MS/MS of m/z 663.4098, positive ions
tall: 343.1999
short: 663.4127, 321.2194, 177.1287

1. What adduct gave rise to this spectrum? [2M+Na]+
2. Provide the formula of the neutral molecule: C18H28N2O3
3. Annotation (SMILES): CC(C)COc1ccc(C(C)NC(=O)N2CCC(CO)C2)cc1
4. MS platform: Bruker timsTOF Pro 2
5. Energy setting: 20/40/60 eV combined
6. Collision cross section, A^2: 260.7
